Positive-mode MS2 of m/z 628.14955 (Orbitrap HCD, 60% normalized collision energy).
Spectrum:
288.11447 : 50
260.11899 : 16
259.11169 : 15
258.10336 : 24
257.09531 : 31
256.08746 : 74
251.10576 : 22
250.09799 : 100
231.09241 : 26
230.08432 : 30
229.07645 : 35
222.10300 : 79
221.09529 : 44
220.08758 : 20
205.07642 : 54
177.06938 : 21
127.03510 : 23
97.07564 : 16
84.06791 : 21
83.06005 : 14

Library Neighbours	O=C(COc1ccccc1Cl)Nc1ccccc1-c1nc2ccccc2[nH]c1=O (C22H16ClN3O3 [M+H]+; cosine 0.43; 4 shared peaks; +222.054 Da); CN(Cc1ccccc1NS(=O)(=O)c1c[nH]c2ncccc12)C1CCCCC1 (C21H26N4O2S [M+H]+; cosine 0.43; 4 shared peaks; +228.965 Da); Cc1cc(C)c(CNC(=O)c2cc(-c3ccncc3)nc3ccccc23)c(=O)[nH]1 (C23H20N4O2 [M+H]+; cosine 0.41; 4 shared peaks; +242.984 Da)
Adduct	[M+H]+
Formula	C29H27F2N5O5S2
Fragments	222.10300 C14H12N3+; 177.06938 C6H13N2O2S+; 97.07564 C5H9N2+; 84.06791 C4H8N2+; 83.06005 C4H7N2+
Smiles	N(c1cc(-c2ccc3nccc(C#CCN4CCN(S(C)(=O)=O)CC4)c3c2)cnc1OC)S(=O)(=O)c1ccc(F)cc1F
